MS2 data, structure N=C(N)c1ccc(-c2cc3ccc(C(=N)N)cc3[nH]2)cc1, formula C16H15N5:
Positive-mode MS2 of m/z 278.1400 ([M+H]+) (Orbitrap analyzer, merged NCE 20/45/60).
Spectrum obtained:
43.029(10)
190.065(9)
192.081(6)
194.097(6)
216.069(3)
217.077(8)
219.092(15)
234.103(7)
236.119(13)
244.088(13)
261.114(74)
278.140(100)
